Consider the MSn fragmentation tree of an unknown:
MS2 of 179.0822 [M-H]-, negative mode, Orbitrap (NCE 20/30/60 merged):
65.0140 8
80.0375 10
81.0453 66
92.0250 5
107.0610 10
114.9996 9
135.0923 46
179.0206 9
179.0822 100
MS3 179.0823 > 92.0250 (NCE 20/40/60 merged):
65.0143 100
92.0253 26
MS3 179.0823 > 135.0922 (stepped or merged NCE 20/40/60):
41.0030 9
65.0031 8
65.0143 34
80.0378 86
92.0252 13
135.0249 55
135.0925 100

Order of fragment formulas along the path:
C9H11N2O2- -(CO2)-> C8H11N2-
- Provide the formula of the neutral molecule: C9H12N2O2
- Suggested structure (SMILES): O=C(O)CC1CCn2cncc2C1
